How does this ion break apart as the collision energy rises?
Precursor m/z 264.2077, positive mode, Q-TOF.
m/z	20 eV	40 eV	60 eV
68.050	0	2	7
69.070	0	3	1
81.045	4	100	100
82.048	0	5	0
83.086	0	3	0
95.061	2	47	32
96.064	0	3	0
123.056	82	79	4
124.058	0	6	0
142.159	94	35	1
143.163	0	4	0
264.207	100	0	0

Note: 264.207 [C15H26N3O+] is the top peak at low CE, replaced by 81.045 [C4H5N2+] once the energy is high.
{"adduct": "[M+H]+", "fragments": "142.159 C9H20N+, 123.056 C6H7N2O+, 95.061 C5H7N2+, 81.045 C4H5N2+", "formula": "C15H25N3O", "smiles": "CC(C)C1CCCN(C(=O)CCc2c[nH]cn2)CC1", "name": "3-(1H-imidazol-4-yl)-1-[4-(propan-2-yl)azepan-1-yl]propan-1-one"}
